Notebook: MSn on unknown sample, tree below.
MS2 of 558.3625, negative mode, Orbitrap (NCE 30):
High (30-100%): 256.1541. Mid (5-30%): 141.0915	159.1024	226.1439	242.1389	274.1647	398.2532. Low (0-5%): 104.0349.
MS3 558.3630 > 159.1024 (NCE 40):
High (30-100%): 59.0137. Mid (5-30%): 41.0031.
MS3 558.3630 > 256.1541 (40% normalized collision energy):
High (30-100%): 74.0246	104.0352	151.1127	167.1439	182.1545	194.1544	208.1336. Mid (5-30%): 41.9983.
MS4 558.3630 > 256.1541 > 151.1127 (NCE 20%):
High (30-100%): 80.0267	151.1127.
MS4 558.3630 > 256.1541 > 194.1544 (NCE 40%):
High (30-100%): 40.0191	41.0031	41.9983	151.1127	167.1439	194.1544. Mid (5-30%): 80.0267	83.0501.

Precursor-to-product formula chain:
C29H52NO9- -(C21H37NO6)-> C8H15O3-
C29H52NO9- -(C16H30O5)-> C13H22NO4- -(C3H7NO3)-> C10H15O-
C29H52NO9- -(C16H30O5)-> C13H22NO4- -(CH2O3)-> C12H20NO-
{"adduct": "[M-H]-", "formula": "C29H53NO9", "class": "Carboxylic acids and derivatives / Amino acids, peptides, and analogues", "smiles": "CC(C)CCCCC(CC(=O)NC(CO)C(=O)O)OC(=O)CC(CCC(C)C)OC(=O)CC(O)CCC(C)C"}
